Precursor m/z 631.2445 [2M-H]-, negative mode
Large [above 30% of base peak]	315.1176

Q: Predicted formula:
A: C17H20N2O2S
Q: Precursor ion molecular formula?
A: C34H39N4O4S2-
Q: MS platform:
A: Bruker timsTOF Pro 2
Q: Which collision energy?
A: 40 eV
Q: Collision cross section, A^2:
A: 270.3
